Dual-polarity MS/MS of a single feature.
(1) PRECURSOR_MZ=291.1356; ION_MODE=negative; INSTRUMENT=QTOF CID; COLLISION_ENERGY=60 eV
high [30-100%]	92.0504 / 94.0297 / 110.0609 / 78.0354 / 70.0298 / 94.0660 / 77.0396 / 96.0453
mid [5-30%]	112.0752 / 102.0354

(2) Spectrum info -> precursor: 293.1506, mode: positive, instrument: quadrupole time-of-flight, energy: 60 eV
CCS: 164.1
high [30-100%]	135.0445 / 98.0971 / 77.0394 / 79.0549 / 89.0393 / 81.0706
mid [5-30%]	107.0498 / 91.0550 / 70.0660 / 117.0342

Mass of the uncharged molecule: 292.1429 from 291.1356 as [M-H]-; 292.1433 from 293.1506 as [M+H]+.
Formula: C15H20N2O4
Fragments: from the [M+H]+ precursor, 135.0445 C8H7O2+, 98.0971 C6H12N+, 89.0393 C7H5+, 79.0549 C6H7+, 77.0394 C6H5+
Smiles: CC1CC(O)CN(C(=O)NCc2cccc(C(=O)O)c2)C1
